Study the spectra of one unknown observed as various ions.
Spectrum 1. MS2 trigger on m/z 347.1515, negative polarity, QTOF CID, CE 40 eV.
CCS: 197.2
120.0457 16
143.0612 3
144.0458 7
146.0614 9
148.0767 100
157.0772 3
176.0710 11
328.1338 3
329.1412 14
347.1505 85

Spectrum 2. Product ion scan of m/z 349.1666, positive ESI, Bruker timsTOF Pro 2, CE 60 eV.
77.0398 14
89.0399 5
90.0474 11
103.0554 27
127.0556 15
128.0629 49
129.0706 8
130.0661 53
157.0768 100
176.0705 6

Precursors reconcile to 348.1588 from 347.1515 as [M-H]-; 348.1593 from 349.1666 as [M+H]+.
Top-ranked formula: C20H20N4O2
Which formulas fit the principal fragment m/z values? from the [M-H]- precursor, 329.1412 C20H17N4O-, 176.0710 C10H10NO2-, 148.0767 C9H10NO-, 146.0614 C9H8NO-, 120.0457 C7H6NO-
Compound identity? 2-oxo-N-{[4-(1H-pyrazol-1-yl)phenyl]methyl}-1,2,5,6,7,8-hexahydroquinoline-3-carboxamide
Deduced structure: O=C(NCc1ccc(-n2cccn2)cc1)c1cc2c([nH]c1=O)CCCC2
